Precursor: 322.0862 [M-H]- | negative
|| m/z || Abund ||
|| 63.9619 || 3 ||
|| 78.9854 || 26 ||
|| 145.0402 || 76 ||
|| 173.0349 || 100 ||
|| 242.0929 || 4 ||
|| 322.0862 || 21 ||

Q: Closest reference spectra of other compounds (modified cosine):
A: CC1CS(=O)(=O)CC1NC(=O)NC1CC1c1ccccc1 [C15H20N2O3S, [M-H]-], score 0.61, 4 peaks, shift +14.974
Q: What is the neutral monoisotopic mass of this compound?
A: 323.0940
Q: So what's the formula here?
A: C14H17N3O4S
Q: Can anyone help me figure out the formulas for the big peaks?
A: 242.0929 C13H12N3O2-, 173.0349 C9H5N2O2-, 145.0402 C8H5N2O-, 78.9854 CH3O2S-, 63.9619 O2S-
Q: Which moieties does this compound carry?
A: amide; sulfone; benzene ring; pyrrolidine; imidazole
Q: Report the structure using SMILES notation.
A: CS(=O)(=O)C1CCN(C(=O)Cn2c(=O)[nH]c3ccccc32)C1
Q: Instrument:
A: Orbitrap ID-X
Q: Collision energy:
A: 30% (normalized)
